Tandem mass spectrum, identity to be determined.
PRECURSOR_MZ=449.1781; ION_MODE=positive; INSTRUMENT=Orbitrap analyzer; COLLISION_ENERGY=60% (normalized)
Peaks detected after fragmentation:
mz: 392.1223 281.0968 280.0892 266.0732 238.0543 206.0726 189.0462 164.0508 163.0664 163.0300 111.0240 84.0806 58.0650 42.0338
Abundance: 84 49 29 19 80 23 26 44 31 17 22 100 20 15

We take [M+H]+, so the intact neutral weighs 449.1781 - 1.0073 = 448.1708 Da.
5 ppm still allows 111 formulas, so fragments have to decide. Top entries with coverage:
C18H30FN4O4PS -0.3 ppm, 100%
C25H22F2N4O2 -0.6 ppm, 100%
C26H26FN2O2P -1.7 ppm, 100%
Coverage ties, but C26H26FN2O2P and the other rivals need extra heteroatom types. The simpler C25H22F2N4O2 is right (-0.6 ppm; RDBE 16).
Identify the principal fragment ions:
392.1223 C22H16F2N3O2+, loss of C3H7N
206.0726 C10H9FN3O+, loss of C15H14FNO
189.0462 C10H6FN2O+, loss of C15H17FN2O
163.0300 C8H4FN2O+, loss of C17H19FN2O
111.0240 C6H4FO+, loss of C19H19FN4O
84.0806 C5H10N+, loss of C20H13F2N3O2
58.0650 C3H8N+, loss of C22H15F2N3O2
Annotated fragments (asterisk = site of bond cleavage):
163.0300 *c1nc2c(F)cccc2c(=O)n1*
111.0240 *Oc1ccc(F)cc1
84.0806 *CCN(C)CC*
With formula C25H22F2N4O2, the structure that explains the spectrum is CN1CCN(c2nc3c(F)cccc3c(=O)n2-c2ccc(Oc3ccc(F)cc3)cc2)CC1.
